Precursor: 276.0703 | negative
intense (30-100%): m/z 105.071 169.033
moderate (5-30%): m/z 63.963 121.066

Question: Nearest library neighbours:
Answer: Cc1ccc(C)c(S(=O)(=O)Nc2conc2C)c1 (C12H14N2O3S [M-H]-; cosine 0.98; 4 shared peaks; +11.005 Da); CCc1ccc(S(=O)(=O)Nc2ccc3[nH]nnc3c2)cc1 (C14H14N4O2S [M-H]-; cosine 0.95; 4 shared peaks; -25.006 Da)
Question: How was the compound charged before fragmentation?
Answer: [M-H]-
Question: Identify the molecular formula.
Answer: C14H15NO3S
Question: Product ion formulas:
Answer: 169.033 C8H9O2S-; 105.071 C8H9-; 63.963 O2S-
Question: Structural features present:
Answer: phenol; aniline nitrogen; sulfonamide; benzene ring
Question: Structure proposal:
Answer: c1cc(S(=O)(=O)Nc2ccccc2O)c(C)cc1C
Question: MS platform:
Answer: Bruker timsTOF Pro 2
Question: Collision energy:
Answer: 40 eV
Question: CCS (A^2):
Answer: 160.6
